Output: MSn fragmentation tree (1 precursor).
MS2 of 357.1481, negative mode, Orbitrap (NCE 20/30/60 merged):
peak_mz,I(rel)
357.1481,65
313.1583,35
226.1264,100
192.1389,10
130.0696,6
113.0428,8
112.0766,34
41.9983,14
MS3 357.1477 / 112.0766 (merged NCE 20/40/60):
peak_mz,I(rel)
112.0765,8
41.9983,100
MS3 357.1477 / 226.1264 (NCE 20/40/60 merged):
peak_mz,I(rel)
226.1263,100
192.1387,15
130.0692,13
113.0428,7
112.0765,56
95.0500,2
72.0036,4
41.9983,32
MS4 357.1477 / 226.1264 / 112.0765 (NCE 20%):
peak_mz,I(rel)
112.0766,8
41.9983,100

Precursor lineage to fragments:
C16H25N2O5S-, minus C10H15NO4S gives C6H10NO-
C16H25N2O5S-, minus C4H5NO4 gives C12H20NOS-, minus C6H10S gives C6H10NO-
Identify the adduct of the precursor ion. [M-H]-
Proposed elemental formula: C16H26N2O5S
Compound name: Cilastatin
Can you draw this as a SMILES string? CC1(C)CC1C(=O)NC(=CCCCCSCC(N)C(=O)O)C(=O)O
